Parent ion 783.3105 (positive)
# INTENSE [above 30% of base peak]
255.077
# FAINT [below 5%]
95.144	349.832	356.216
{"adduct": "[2M+H]+", "formula": "C22H21N3O4", "smiles": "CCOc1ccc(NC(=O)c2ccc(NC(=O)c3ccn(C)c(=O)c3)cc2)cc1", "name": "N-{4-[(4-ethoxyphenyl)carbamoyl]phenyl}-1-methyl-2-oxo-1,2-dihydropyridine-4-carboxamide", "instrument": "Bruker timsTOF Pro 2", "collision_energy": "60 eV", "ccs": "215.7"}
